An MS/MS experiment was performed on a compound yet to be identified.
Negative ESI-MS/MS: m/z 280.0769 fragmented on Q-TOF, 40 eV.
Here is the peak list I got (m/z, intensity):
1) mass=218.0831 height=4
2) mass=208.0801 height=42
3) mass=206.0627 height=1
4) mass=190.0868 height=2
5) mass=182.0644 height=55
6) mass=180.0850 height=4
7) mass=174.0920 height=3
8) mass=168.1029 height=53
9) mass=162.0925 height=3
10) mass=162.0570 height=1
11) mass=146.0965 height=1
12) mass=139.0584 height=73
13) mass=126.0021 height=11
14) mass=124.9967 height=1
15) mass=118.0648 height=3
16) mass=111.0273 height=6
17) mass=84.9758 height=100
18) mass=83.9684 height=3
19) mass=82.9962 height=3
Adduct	[M-H]-
Precursor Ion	C12H14N3O3S-
Fragments	168.1029 C9H14NO2-
Formula	C12H15N3O3S
Groups	carboxylic acid; amide; pyrrolidine
Smiles	O=C(c1cnns1)N1C(C(=O)O)CC2CCCCC21
Name	1-(1,2,3-thiadiazole-5-carbonyl)-octahydro-1H-indole-2-carboxylic acid
